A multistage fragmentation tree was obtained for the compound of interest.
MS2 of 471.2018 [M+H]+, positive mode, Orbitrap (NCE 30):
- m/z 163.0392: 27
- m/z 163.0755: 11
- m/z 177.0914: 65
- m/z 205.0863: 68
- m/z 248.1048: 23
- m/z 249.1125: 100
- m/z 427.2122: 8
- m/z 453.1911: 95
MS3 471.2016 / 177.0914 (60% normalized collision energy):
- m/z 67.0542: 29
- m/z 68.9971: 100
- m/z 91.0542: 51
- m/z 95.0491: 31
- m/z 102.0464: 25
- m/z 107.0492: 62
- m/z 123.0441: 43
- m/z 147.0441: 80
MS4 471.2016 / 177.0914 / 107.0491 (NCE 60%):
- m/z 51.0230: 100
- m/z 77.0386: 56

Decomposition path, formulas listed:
C26H31O8+, minus C15H18O6 gives C11H13O2+
- Molecular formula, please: C26H30O8
- What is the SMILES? c12cc(O)cc(Oc3c(O)cc(O)c(C(=O)O)c3CCCCC)c1c(=O)oc(CCCCC)c2
